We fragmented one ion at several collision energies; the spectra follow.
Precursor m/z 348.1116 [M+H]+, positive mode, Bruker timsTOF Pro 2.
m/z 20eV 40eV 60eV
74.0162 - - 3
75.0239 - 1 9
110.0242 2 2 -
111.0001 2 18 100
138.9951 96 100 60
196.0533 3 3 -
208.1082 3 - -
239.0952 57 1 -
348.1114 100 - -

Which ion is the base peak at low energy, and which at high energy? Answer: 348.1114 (C17H19ClN3O3+) and 111.0001 (C6H4Cl+), respectively.
MolecularFormula: C17H18ClN3O3. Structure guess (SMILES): O=C(Cc1ccon1)N1CCCN(C(=O)c2ccc(Cl)cc2)CC1.
